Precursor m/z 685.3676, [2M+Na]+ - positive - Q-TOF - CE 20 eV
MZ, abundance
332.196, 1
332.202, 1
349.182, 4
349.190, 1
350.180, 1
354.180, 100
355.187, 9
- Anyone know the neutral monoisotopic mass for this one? 331.1896
- What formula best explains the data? C18H25N3O3
- Note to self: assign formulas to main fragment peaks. 354.180 C18H25N3NaO3+
